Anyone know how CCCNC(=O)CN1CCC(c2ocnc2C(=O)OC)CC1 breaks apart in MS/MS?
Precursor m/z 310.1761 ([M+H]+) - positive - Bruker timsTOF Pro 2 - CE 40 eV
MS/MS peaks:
pico 120.0451 intens. 29 "C7H6NO+"
pico 134.0609 intens. 4 "C8H8NO+"
pico 146.0608 intens. 10 "C9H8NO+"
pico 148.0399 intens. 97 "C8H6NO2+"
pico 162.0557 intens. 13 "C9H8NO2+"
pico 163.0873 intens. 8 "C9H11N2O+"
pico 180.0665 intens. 59 "C9H10NO3+"
pico 191.0824 intens. 32 "C10H11N2O2+"
pico 223.1083 intens. 100 "C11H15N2O3+"
CCS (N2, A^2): 180.1
